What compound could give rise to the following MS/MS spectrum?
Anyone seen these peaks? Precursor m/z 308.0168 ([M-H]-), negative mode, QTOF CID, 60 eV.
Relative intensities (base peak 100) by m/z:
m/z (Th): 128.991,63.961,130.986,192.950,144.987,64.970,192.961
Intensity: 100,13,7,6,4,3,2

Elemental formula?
C11H13ClFNO4S
2D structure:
CCCN(CC(=O)O)S(=O)(=O)c1ccc(F)c(Cl)c1
